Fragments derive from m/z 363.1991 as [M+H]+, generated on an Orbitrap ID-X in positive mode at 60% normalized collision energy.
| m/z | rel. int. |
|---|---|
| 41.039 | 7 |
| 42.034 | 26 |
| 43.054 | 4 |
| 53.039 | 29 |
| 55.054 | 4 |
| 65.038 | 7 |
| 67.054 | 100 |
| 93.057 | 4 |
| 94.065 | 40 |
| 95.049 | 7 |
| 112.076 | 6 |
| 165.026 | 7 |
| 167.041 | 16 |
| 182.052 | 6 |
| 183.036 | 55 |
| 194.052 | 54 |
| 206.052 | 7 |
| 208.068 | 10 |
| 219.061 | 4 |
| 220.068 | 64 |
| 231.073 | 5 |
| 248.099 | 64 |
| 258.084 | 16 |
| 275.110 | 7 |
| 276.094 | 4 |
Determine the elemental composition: C19H24F2N4O. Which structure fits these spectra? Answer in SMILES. c12cc(F)c(F)cc1nc(N1CCCC(C(=O)NC(C)CCC)C1)cn2.
